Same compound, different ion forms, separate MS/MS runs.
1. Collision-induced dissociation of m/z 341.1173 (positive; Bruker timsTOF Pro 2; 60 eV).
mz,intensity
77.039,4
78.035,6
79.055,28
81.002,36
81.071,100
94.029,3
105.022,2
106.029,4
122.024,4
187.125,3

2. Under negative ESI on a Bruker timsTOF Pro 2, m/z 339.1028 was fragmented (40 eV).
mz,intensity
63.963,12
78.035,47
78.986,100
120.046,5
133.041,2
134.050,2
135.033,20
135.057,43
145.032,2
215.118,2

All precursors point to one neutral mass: 340.1100 from 341.1173 as [M+H]+; 340.1101 from 339.1028 as [M-H]-.
{"formula": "C15H20N2O5S", "fragments": "from the [M-H]- precursor, 135.057 C7H7N2O-, 135.033 C7H5NO2-, 78.986 CH3O2S-, 78.035 C5H4N-, 63.963 O2S-", "smiles": "CN(C(=O)c1ccc(C(=O)O)nc1)C1CCCCC1S(C)(=O)=O", "name": "5-[(2-methanesulfonylcyclohexyl)(methyl)carbamoyl]pyridine-2-carboxylic acid"}
